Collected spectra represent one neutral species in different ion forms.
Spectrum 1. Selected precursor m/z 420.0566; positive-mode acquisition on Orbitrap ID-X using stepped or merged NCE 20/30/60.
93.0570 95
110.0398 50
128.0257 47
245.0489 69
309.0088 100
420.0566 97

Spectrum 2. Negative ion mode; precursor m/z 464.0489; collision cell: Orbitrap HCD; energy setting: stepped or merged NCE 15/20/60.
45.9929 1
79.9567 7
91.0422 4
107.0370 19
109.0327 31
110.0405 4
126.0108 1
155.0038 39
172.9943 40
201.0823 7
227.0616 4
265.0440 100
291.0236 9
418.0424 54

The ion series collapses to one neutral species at 419.0493 from 420.0566 as [M+H]+, 419.0507 from 464.0489 as [M+HCOO]-.
MolecularFormula:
C19H15ClFN3O3S
Can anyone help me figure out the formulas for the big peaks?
from the [M+H]+ precursor, 309.0088 C13H10ClN2O3S+; 110.0398 C6H5FN+; 93.0570 C6H7N+
Suggested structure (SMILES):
O=C(Nc1ccc(Cl)cc1)Nc1ccc(S(=O)(=O)Nc2ccc(F)cc2)cc1
